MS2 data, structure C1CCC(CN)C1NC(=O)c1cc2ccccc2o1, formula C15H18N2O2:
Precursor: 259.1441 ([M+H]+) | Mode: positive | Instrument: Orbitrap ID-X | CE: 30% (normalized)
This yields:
81.0698 26 C6H9+
119.0491 3 C8H7O+
145.0285 100 C9H5O2+
162.0550 73 C9H8NO2+
174.0552 14 C10H8NO2+
200.0708 3 C12H10NO2+
242.1178 77 C15H16NO2+
259.1444 4 C15H19N2O2+
